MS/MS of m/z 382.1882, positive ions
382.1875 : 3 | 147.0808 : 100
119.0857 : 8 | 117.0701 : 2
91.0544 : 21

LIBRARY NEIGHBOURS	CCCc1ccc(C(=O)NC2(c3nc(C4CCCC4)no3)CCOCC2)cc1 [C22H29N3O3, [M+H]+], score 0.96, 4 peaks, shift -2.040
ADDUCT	[M+H]+
FORMULA	C20H23N5O3
FRAGMENTS	147.0808 C10H11O+, 119.0857 C9H11+, 91.0544 C7H7+
RDBE	12
GROUPS	amide, benzene ring, morpholine, pyrazole
SMILES	n1oc(-c2cnn(C)c2)nc1C1COCCN1C(=O)c1ccc(CCC)cc1
INSTRUMENT	Bruker timsTOF Pro 2
COLLISION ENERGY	20/40/60 eV combined
CCS	198.6
